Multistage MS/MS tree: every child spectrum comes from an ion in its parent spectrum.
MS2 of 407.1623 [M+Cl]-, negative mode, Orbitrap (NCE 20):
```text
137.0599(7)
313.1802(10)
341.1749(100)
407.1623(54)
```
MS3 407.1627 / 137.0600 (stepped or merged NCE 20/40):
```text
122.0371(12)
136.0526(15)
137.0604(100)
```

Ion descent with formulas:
C22H28ClO5-, minus C14H19ClO3 gives C8H9O2-
{"formula": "C22H28O5", "class": "Steroids and steroid derivatives / Hydroxysteroids", "name": "meprednisone", "smiles": "CC1CC2C3CCC4=CC(=O)C=CC4(C)C3C(=O)CC2(C)C1(O)C(=O)CO"}
